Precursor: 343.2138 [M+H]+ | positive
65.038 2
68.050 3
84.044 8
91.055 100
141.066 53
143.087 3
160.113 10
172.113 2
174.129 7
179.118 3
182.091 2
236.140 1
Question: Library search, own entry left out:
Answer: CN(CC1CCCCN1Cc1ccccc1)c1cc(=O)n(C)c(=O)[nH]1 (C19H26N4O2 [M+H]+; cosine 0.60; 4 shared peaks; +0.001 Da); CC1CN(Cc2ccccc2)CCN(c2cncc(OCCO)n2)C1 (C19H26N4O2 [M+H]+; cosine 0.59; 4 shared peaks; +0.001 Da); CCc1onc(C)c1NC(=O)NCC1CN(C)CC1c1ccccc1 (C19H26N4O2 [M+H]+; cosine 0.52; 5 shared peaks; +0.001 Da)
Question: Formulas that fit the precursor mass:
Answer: C16H27FN4O3 (-0.6 ppm), C18H31ClN2O2 (-2.6 ppm), C19H26N4O2 (+2.8 ppm), C18H30O6 (+6.7 ppm); 33 CHNOPSFCl formulas within 10 ppm
Question: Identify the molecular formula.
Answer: C19H26N4O2
Question: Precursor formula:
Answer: C19H27N4O2+
Question: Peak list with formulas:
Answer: 160.113 C11H14N+, 141.066 C6H9N2O2+, 91.055 C7H7+
Question: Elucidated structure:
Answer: CN(CC1CCN(Cc2ccccc2)C1)c1cc(=O)n(C)c(=O)n1C
Question: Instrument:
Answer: Bruker timsTOF Pro 2
Question: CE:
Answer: 40 eV
Question: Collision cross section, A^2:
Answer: 175.9
